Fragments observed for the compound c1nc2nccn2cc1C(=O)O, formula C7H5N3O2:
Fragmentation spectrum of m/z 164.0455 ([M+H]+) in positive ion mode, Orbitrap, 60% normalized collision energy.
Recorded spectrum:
ms2 = [(64.018,7),(67.029,12),(91.029,13),(93.044,9),(97.039,44),(118.040,100,"C6H4N3+"),(120.055,27,"C6H6N3+"),(136.050,34,"C6H6N3O+")]
